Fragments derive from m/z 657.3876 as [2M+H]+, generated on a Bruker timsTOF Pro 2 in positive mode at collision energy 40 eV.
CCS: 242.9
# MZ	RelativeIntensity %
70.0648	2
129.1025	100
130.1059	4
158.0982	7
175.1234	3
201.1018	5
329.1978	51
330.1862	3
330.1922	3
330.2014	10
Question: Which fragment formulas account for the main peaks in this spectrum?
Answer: 329.1978 C18H25N4O2+, 158.0982 C11H12N+, 129.1025 C6H13N2O+
Question: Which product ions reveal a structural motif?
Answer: 70.0648 = pyrrolinium (proline/pyrrolidine immonium)
Question: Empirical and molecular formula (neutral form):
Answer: C18H24N4O2
Question: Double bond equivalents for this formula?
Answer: 9
Question: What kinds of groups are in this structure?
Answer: amide, urea, benzene ring, indole, pyrrolidine
Question: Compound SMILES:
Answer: CC(=O)N1CCC(NC(=O)NCCc2c[nH]c3cc(C)ccc23)C1
